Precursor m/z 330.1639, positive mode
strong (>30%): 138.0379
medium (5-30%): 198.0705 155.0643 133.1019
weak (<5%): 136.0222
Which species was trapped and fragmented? [M+H]+
Assigned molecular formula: C18H23N3OS
MS2 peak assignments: 155.0643 C7H11N2S+; 138.0379 C7H8NS+; 133.1019 C10H13+
What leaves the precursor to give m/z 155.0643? C11H13NO
Total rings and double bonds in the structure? 9
What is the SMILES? Cc1cccc(C(C)(C)NC(=O)NC(c2nccs2)C2CC2)c1
Instrument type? Bruker timsTOF Pro 2
Collision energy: 20 eV
Collision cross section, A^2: 175.4
